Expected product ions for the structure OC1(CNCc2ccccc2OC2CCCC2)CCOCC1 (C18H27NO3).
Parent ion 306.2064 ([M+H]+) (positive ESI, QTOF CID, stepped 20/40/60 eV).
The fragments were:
peak_mz    Abund
77.0399    132
79.0555    80
107.0504   1000
175.1126   282
306.2068   147
